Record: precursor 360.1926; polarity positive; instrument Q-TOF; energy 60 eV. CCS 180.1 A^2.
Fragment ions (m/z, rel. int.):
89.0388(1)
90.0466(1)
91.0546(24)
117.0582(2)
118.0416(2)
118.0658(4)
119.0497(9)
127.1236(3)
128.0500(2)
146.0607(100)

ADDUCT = [M+H]+
NEUTRAL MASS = 359.1845
PRECURSOR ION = C19H26N3O4+
FRAGMENTS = 146.0607 C9H8NO+, 127.1236 C7H15N2+, 119.0497 C8H7O+, 118.0658 C8H8N+, 91.0546 C7H7+
DIAGNOSTIC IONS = 91.0546 = benzyl/tropylium
FORMULA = C19H25N3O4
RDBE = 9
SMILES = COC(=O)C(C)(C)N1CCN(C(=O)CN2Cc3ccccc3C2=O)CC1
NAME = methyl 2-methyl-2-{4-[2-(1-oxo-2,3-dihydro-1H-isoindol-2-yl)acetyl]piperazin-1-yl}propanoate
